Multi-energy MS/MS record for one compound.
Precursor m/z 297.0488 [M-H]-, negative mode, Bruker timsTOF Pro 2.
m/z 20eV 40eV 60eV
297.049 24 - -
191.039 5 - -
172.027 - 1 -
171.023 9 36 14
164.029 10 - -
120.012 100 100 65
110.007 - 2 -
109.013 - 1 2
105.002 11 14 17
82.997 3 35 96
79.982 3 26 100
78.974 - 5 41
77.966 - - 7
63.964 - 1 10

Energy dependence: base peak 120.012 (C3H6NO2S-) at low CE -> 79.982 (H2NO2S-) at high CE.
1. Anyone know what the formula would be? C11H14N4O2S2
2. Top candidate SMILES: O=S(=O)(NCc1cn(Cc2cccs2)nn1)C1CC1
